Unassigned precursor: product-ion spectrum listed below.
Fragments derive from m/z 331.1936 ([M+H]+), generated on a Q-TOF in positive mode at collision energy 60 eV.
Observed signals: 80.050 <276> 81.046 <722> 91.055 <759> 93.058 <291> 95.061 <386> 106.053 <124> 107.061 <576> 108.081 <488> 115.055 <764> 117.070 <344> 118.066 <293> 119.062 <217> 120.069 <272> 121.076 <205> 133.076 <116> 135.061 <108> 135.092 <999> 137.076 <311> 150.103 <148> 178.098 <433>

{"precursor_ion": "C18H24FN4O+", "formula": "C18H23FN4O", "groups": "urea, benzene ring, piperidine, imidazole, aryl fluoride", "smiles": "Cc1ccc(C(C)NC(=O)N2CCC(c3c[nH]cn3)CC2)cc1F", "name": "N-[(1R)-1-(3-fluoro-4-methylphenyl)ethyl]-4-(1H-imidazol-4-yl)piperidine-1-carboxamide"}
